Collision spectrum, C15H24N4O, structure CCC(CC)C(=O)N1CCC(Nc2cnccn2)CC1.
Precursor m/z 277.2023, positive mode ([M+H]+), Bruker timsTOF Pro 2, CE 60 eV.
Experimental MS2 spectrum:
> 30 %: 84.0815 [C5H10N+],96.0561 [C4H6N3+]. 5–30 %: 68.0504 [C4H6N+],69.0459,71.0866 [C5H11+],79.0296 [C4H3N2+],80.0495 [C5H6N+],82.0656 [C5H8N+],98.0720,107.0604 [C6H7N2+],134.0713 [C7H8N3+]. ≤ 5 %: 67.0543 [C5H7+],86.0603 [C4H8NO+],93.0454 [C5H5N2+],98.0611 [C5H8NO+],100.0777 [C5H10NO+],108.0562 [C5H6N3+],108.0806 [C7H10N+],109.0636 [C7H9O+],120.0553 [C6H6N3+].
